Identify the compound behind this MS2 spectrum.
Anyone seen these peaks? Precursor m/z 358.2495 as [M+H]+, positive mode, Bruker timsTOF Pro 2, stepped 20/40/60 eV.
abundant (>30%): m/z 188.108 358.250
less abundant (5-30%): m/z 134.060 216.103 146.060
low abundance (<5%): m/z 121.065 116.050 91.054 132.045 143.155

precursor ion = C21H32N3O2+
formula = C21H31N3O2
smiles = CCN(CC)C1CCN(C(=O)C(C(C)C)N2Cc3ccccc3C2=O)C1
name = 2-[(2S)-1-[3-(diethylamino)pyrrolidin-1-yl]-3-methyl-1-oxobutan-2-yl]-2,3-dihydro-1H-isoindol-1-one
